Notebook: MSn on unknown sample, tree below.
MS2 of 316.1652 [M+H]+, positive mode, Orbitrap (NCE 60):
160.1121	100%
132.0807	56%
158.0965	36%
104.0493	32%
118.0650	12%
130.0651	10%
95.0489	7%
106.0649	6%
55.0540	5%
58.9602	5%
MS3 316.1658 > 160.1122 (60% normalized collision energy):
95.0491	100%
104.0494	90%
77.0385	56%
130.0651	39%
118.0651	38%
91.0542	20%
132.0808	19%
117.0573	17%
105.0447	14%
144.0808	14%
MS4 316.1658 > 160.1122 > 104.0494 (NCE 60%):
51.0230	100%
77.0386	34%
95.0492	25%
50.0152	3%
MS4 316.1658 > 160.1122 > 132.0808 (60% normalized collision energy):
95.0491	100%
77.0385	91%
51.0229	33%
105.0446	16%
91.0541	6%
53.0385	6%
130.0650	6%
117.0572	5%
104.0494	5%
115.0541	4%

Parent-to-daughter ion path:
C17H22N3O3+ -(C6H8N2O3)-> C11H14N+ -(C4H8)-> C7H6N+
C17H22N3O3+ -(C6H8N2O3)-> C11H14N+ -(C2H4)-> C9H10N+
{"formula": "C17H21N3O3", "smiles": "c1ccc(N2CCCC(N(C)Cc3nc(C(=O)O)co3)C2)cc1", "name": "2-{[methyl(1-phenylpiperidin-3-yl)amino]methyl}-1,3-oxazole-4-carboxylic acid"}
